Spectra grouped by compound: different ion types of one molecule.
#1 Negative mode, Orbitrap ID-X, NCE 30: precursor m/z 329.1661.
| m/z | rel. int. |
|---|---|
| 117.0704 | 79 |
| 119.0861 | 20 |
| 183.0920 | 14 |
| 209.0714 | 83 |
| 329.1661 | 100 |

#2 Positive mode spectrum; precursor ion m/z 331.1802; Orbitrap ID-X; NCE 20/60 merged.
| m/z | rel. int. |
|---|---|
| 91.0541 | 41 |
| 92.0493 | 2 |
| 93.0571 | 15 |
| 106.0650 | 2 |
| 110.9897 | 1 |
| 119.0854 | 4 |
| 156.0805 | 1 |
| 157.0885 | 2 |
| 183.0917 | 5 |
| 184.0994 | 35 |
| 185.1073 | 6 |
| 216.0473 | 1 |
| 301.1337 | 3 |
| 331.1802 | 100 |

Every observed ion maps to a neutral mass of 330.1734 from 329.1661 as [M-H]-; 330.1729 from 331.1802 as [M+H]+.
Formula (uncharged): C22H22N2O. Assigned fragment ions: from the [M-H]- precursor, 209.0714 C13H9N2O-, 183.0920 C12H11N2-, 119.0861 C9H11-, 117.0704 C9H9-. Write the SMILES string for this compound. CCC(C(=O)Nc1ccc(Cc2ccncc2)cc1)c1ccccc1.
